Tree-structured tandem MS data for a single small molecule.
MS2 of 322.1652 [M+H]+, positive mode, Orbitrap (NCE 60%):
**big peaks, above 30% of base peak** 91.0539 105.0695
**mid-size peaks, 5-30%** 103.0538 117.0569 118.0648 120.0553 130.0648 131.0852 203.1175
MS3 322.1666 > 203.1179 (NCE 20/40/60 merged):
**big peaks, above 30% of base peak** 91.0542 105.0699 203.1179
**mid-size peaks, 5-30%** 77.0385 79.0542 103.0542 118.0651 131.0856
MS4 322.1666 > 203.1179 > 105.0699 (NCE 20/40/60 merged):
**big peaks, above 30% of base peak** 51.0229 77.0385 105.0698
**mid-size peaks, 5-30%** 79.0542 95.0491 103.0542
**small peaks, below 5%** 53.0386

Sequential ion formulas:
C18H20N5O+ -(C6H5N3)-> C12H15N2O+
- Provide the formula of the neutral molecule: C18H19N5O
- Enter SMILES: CCC(Cc1ccccc1)=NNC(=O)Cn1nc2ccccc2n1
